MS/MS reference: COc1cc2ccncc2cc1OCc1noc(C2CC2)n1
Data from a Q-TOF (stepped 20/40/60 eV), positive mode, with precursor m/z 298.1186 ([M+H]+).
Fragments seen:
(117.0579 8) <C8H7N+>;
(118.0655 9) <C8H8N+>;
(129.0578 10) <C9H7N+>;
(145.0526 7) <C9H7NO+>;
(146.0604 73) <C9H8NO+>;
(174.0554 46) <C10H8NO2+>;
(176.0705 9) <C10H10NO2+>;
(298.1195 100) <C16H16N3O3+>
